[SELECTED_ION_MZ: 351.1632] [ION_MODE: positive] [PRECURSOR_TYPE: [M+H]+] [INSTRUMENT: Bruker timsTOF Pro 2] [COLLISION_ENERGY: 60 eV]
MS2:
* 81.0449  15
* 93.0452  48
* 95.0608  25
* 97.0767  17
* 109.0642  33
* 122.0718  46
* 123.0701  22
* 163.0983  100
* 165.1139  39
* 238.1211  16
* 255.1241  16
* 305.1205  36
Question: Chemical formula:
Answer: C17H20F2N4O2
Question: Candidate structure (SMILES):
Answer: n1c(N(C)C)ccnc1N1CCOC(c2ccc(OC(F)F)cc2)C1
